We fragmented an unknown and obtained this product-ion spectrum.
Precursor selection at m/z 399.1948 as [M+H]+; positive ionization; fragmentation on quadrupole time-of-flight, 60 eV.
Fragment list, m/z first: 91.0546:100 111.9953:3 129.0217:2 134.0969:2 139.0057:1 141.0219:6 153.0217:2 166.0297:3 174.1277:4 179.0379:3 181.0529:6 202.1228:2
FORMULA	C22H27ClN4O
SMILES	O=C(NC1CCN(c2ncccc2Cl)C1)C1CCCN(Cc2ccccc2)C1
